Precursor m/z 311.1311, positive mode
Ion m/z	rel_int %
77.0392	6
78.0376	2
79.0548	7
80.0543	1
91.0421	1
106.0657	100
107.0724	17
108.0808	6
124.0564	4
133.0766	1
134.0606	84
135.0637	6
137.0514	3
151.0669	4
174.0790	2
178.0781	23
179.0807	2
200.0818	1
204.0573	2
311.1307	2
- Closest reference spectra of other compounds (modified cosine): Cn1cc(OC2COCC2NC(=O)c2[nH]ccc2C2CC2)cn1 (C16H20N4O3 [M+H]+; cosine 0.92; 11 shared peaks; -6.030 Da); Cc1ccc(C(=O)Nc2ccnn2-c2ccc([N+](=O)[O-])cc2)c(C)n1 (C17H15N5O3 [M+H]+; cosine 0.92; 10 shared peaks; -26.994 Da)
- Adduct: [M+H]+
- Candidate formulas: C9H17ClF2N8 (+1.8 ppm), C17H15FN4O (+2.7 ppm), C12H15F5N4 (+6.9 ppm), C15H25Cl2FO (-9.1 ppm); 39 CHNOPSFCl formulas within 10 ppm
- What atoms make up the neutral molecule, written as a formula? C17H15FN4O
- Double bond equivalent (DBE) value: 12
- Does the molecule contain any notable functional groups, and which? amide; benzene ring; pyridine; pyrazole; aryl fluoride
- Canonical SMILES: Cc1ccc(C(=O)Nc2ccnn2-c2cccc(F)c2)c(C)n1
- Instrument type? Bruker timsTOF Pro 2
- Energy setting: 40 eV
- CCS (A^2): 166.4
